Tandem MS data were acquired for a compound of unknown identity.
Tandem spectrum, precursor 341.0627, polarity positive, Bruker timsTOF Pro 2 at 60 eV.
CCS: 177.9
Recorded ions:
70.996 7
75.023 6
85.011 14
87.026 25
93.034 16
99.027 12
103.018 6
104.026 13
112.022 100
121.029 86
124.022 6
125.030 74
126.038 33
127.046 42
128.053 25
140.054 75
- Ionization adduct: [M+H]+
- What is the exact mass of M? 340.0551
- Precursor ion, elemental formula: C14H17N2O4S2+
- What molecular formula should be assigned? C14H16N2O4S2
- Total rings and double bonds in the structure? 8
- Structure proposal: CCc1cnc(CCNS(=O)(=O)c2cccc(C(=O)O)c2)s1
